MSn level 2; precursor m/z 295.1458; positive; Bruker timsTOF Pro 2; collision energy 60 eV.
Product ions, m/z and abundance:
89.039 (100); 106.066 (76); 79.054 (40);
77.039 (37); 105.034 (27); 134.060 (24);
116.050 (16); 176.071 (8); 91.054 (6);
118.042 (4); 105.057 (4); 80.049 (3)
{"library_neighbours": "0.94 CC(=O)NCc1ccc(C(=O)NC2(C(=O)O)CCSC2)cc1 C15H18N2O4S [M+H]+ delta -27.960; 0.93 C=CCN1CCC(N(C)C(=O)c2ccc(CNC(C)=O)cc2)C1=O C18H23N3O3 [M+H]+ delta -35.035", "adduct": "[M+H]+", "formula": "C15H19FN2O3", "fragments": "176.071 C10H10NO2+; 134.060 C8H8NO+; 116.050 C8H6N+; 106.066 C7H8N+; 105.034 C7H5O+; 89.039 C7H5+; 79.054 C6H7+; 77.039 C6H5+", "diagnostic_ions": "105.034 = benzoyl, 91.054 = benzyl/tropylium, 77.039 = phenyl", "smiles": "CC(=O)NCc1ccc(C(=O)N2CC(F)CC2CO)cc1"}
